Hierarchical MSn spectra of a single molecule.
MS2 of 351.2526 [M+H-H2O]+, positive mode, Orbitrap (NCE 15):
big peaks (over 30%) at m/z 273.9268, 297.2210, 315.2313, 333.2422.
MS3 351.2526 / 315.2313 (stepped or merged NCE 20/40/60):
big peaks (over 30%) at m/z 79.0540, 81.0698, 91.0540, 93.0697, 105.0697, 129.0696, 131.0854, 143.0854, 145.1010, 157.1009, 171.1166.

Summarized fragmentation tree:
C21H35O4+, minus H4O2 gives C21H31O2+
Formula	C21H36O5
Name	Carboprost
Smiles	C1(C=CC(C)(O)CCCCC)C(O)CC(O)C1CC=CCCCC(=O)O
